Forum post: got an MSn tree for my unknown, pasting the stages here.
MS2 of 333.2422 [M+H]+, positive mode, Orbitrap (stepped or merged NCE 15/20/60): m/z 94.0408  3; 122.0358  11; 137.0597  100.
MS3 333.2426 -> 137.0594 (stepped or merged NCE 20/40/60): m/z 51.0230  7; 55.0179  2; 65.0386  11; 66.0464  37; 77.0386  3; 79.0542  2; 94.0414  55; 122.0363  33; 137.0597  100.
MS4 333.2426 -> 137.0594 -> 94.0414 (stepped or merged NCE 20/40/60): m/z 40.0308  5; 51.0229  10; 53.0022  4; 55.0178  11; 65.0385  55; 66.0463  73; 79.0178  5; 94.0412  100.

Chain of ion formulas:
C21H33O3+ -(C13H24O)-> C8H9O2+ -(C2H3O)-> C6H6O+
FORMULA: C21H32O3
SMILES: CCCCCCCCCC=CC(=O)CCc1ccc(O)c(OC)c1
NAME: 10-Shogaol
MAIN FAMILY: Zingiberaceae
